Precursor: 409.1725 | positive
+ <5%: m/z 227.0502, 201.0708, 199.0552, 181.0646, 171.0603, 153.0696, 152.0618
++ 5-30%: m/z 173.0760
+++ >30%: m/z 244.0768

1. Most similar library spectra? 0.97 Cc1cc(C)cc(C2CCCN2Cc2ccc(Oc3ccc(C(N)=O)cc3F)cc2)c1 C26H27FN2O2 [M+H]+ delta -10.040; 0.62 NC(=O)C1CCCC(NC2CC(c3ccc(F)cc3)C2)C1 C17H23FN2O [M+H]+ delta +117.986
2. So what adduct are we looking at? [M+H]+
3. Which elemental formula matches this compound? C24H22F2N2O2
4. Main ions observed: 244.0768 C14H11FNO2+, 199.0552 C13H8FO+, 173.0760 C12H10F+
5. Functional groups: amide, tertiary amine, benzene ring, pyrrolidine, aryl fluoride
6. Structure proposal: NC(=O)c1ccc(Oc2ccc(CN3CCCC3c3cccc(F)c3)cc2)c(F)c1
7. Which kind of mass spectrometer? Orbitrap ID-X
8. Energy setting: 60% (normalized)
